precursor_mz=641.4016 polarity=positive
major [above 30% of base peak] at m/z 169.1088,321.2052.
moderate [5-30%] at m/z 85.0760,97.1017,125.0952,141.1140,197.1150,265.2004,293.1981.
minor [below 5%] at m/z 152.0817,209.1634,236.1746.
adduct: [2M+H]+
formula: C15H24N6O2
fragments: 209.1634 C12H21N2O+; 197.1150 C7H13N6O+; 125.0952 C8H13O+; 97.1017 C7H13+; 85.0760 C4H9N2+
groups: amide; piperazine
smiles: O=C(CC1CCCCC1)N1CCN(C(=O)Cn2cnnn2)CC1
instrument: Bruker timsTOF Pro 2
collision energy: 40 eV
ccs: 243.2
